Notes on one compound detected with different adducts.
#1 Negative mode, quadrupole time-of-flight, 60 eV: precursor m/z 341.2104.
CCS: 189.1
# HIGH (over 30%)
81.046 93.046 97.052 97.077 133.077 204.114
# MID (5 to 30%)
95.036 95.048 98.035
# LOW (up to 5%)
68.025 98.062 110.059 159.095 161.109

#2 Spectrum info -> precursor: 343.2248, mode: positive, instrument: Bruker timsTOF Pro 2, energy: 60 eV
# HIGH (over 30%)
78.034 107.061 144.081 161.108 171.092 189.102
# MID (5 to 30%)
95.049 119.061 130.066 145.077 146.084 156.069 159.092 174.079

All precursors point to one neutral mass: 342.2177 from 341.2104 as [M-H]-, 342.2175 from 343.2248 as [M+H]+.
formula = C18H26N6O
fragments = from the [M-H]- precursor, 204.114 C11H14N3O-, 133.077 C8H9N2-, 97.077 C5H9N2-, 97.052 C3H5N4-, 93.046 C5H5N2-
smiles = CC1CN(c2ccccn2)CC1C(=O)NCc1ncnn1C(C)(C)C
name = (3S,4S)-N-[(1-tert-butyl-1H-1,2,4-triazol-5-yl)methyl]-4-methyl-1-(pyridin-2-yl)pyrrolidine-3-carboxamide
